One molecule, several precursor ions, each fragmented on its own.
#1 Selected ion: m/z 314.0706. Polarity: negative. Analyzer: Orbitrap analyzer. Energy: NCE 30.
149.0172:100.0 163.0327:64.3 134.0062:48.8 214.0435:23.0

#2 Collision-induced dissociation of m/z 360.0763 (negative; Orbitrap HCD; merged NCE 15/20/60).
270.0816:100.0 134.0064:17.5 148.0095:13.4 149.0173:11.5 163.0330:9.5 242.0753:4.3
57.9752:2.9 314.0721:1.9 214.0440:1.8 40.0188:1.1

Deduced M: 315.0779 from 314.0706 as [M-H]-; 315.0781 from 360.0763 as [M+HCOO]-.
Formula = C14H13N5O2S
Fragments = from the [M-H]- precursor, 163.0327 C8H7N2S-, 149.0172 C7H5N2S-, 134.0062 C7H4NS-
Smiles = O=C(O)c1cn(C2CCN(c3nc4ccccc4s3)C2)nn1
